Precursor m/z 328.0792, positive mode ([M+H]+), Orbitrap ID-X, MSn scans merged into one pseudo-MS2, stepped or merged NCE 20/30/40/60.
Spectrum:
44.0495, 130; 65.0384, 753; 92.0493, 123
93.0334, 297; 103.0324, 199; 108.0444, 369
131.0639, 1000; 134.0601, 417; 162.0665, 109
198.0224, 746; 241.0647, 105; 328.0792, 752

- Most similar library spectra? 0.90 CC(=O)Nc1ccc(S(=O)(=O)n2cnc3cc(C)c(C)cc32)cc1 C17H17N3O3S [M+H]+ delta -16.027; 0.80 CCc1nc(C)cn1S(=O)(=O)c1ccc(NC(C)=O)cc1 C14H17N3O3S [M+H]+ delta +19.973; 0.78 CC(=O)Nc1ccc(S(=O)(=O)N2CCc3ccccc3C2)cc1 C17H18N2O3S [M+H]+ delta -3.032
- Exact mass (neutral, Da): 327.0711
- Formula: C13H17N3O3S2
- SMILES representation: CCSC1=NCCN1S(=O)(=O)c1ccc(NC(C)=O)cc1
